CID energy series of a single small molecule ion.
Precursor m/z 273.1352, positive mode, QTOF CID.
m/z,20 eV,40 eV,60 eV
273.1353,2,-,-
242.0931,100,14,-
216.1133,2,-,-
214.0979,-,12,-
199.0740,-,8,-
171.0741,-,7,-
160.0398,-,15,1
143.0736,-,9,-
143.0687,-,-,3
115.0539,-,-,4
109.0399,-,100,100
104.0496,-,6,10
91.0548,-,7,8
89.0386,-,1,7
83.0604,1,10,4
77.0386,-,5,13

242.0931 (C13H12N3O2+) rules the low-energy spectrum, and 109.0399 (C5H5N2O+) rules the high-energy one.
{"adduct": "[M+H]+", "formula": "C14H16N4O2", "smiles": "CNC(=O)c1ccc(C)c(NC(=O)c2ccnn2C)c1", "name": "1-methyl-N-[2-methyl-5-(methylcarbamoyl)phenyl]-1H-pyrazole-5-carboxamide"}
